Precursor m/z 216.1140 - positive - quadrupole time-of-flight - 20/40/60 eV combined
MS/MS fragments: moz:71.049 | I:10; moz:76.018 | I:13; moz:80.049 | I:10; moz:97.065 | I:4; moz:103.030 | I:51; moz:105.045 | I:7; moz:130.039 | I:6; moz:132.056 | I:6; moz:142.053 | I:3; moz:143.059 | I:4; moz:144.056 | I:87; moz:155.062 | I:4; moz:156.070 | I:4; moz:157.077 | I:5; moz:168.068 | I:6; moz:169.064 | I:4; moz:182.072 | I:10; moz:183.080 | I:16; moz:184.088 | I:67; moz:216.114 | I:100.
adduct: [M+H-CH3OH]+
formula: C13H17N3O2
smiles: COCC1CC(OC)CN1c1ncccc1C#N
